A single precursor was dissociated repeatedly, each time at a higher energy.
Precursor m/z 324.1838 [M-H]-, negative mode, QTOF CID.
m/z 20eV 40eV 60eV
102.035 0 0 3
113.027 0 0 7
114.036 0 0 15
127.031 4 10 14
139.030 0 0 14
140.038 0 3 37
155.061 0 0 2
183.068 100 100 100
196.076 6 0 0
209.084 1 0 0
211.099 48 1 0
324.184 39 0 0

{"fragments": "211.099 C12H11N4-, 183.068 C10H7N4-, 140.038 C9H4N2-, 139.030 C9H3N2-", "formula": "C18H23N5O", "smiles": "CCC(C)(C)NC(=O)C(C)n1c(C)nnc1-c1cccc(C#N)c1"}
